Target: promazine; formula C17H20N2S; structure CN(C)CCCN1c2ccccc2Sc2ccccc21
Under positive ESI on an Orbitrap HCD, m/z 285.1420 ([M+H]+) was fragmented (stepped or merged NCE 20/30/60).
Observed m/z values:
58.0649 83 C3H8N+
86.0962 100 C5H12N+
180.0811 7 C13H10N+
199.0453 2 C12H9NS+
212.0533 5 C13H10NS+
240.0846 2 C15H14NS+
285.1424 20 C17H21N2S+
